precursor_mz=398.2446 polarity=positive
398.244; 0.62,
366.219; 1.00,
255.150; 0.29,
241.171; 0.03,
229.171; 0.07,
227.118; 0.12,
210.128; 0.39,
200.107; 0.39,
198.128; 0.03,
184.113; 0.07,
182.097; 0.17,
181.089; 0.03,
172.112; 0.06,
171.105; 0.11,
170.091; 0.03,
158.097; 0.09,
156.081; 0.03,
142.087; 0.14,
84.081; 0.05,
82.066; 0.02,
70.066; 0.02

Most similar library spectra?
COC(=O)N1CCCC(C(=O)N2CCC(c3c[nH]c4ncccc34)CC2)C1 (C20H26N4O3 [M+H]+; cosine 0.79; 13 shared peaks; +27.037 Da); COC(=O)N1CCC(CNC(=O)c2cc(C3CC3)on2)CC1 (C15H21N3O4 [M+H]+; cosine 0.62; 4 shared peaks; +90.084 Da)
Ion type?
[M+H]+
Give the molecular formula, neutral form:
C23H31N3O3
Main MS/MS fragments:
366.219 C22H28N3O2+, 255.150 C16H19N2O+, 210.128 C15H16N+, 182.097 C13H12N+, 142.087 C7H12NO2+
Double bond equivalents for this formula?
10
Compound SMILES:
CCc1cccc2c(C3CCN(C(=O)C4CCCN(C(=O)OC)C4)CC3)c[nH]c12
Instrument:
Bruker timsTOF Pro 2
Collision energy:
stepped 20/40/60 eV
CCS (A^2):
204.2
